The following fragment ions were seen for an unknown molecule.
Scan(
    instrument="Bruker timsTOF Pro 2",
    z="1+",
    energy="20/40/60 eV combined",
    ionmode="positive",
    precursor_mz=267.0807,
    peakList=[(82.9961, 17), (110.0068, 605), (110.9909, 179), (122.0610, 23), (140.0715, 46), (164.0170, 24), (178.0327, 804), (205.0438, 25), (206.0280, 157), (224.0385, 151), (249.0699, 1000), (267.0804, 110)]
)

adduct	[M+H]+
formula	C12H14N2O3S
smiles	Cc1oc(-c2cccs2)nc1CC(=O)NCCO
name	N-(2-hydroxyethyl)-2-[5-methyl-2-(thiophen-2-yl)-1,3-oxazol-4-yl]acetamide
